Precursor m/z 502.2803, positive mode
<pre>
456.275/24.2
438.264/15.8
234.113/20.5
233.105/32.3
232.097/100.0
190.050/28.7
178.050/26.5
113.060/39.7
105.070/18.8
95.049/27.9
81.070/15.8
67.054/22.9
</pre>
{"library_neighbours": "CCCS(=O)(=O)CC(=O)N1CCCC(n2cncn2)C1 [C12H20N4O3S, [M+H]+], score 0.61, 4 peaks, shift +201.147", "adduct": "[M+H]+", "candidate_formulas": "C28H39NO7 (+0.7 ppm), C21H45ClN3O6P (-0.9 ppm), C27H37F2N5S (-1.5 ppm), C23H46Cl2FN3OS (+1.5 ppm), C17H41ClN9O4P (+4.5 ppm); 70 CHNOPSFCl formulas within 5 ppm", "formula": "C28H39NO7", "precursor_ion": "C28H40NO7+", "np_class": "Terpenoids > Pseudoalkaloids > Isoindole alkaloids", "smiles": "O1c2c(c(O)cc3c2CN(C(C(=O)O)C(C)C)C3=O)CC12C(C)CCC1C(C)(C)C(O)C(O)CC12C", "reported_from": "Stachybotrys chartarum", "instrument": "Orbitrap ID-X", "collision_energy": "60% (normalized)"}
